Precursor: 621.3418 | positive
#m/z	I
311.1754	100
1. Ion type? [2M+H]+
2. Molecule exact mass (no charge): 310.1681
3. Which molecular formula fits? C19H22N2O2
4. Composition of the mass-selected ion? C38H45N4O4+
5. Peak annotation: 311.1754 C19H23N2O2+
6. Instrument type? Bruker timsTOF Pro 2
7. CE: 20 eV
8. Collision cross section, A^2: 242.9
